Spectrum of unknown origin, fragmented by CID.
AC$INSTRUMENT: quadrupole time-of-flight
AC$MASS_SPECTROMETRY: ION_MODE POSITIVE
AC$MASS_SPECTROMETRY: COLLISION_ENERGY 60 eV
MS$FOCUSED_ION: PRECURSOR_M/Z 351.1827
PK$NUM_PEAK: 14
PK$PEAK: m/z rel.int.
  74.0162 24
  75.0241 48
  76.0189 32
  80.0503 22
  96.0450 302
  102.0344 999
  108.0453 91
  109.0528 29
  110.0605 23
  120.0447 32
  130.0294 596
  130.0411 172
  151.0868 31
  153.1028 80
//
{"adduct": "[M+H]+", "formula": "C20H22N4O2", "smiles": "C1(Oc2ccnc(CN(C)C)c2)CCN(C(=O)c2cccc(C#N)c2)C1"}
